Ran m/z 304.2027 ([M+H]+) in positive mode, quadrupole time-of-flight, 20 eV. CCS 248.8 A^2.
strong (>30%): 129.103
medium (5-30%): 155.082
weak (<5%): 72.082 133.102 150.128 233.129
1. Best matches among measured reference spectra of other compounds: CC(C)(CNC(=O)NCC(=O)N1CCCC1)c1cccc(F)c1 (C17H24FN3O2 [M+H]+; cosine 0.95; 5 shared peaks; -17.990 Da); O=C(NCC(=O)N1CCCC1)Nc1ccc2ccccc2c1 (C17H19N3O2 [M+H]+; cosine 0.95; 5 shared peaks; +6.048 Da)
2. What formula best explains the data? C17H25N3O2
3. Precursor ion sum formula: C17H26N3O2+
4. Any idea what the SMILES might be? Cc1cc(C)cc(CCNC(=O)NCC(=O)N2CCCC2)c1
5. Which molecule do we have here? 1-[2-(3,5-dimethylphenyl)ethyl]-3-[2-oxo-2-(pyrrolidin-1-yl)ethyl]urea
